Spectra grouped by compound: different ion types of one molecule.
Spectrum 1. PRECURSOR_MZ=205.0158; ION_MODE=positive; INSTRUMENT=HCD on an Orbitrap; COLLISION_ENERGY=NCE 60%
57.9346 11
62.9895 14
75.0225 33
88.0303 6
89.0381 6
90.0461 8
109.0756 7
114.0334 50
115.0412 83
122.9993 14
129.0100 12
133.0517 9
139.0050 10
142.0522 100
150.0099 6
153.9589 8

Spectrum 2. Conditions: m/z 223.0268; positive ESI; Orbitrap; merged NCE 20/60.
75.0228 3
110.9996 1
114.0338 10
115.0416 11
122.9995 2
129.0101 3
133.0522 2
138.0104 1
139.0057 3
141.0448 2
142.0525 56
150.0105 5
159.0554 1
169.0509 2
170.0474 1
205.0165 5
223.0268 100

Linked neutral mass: 222.0191 from 205.0158 as [M+H-H2O]+, 222.0195 from 223.0268 as [M+H]+
Which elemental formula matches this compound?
C10H7ClN2O2
Peak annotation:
from the [M+H-H2O]+ precursor, 142.0522 C9H6N2+, 75.0225 C6H3+
Predicted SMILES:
O=C(O)c1ccn(-c2ccccc2Cl)n1
